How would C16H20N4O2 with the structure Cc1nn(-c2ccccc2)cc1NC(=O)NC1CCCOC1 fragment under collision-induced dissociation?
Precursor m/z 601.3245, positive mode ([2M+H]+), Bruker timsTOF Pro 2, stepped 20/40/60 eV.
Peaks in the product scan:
- 301.167|100 C16H21N4O2+
- 200.082|37 C11H10N3O+
- 174.104|3 C10H12N3+
- 157.077|2 C10H9N2+
- 102.092|4 C5H12NO+
Ion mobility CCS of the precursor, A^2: 250.2
